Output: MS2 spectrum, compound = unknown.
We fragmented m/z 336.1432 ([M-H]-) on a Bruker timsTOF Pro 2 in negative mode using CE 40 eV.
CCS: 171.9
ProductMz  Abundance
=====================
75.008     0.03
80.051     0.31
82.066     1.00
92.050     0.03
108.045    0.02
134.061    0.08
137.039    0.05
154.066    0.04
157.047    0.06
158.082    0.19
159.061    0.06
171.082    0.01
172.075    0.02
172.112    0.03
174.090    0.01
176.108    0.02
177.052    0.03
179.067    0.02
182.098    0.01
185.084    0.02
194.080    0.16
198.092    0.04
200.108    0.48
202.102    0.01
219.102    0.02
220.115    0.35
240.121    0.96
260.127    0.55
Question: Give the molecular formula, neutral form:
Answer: C15H22F3NO4
Question: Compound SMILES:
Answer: COCC1(C(=O)O)CCCN1C(=O)C1CCCC(C(F)(F)F)C1
Question: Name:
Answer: 2-(methoxymethyl)-1-[3-(trifluoromethyl)cyclohexanecarbonyl]pyrrolidine-2-carboxylic acid
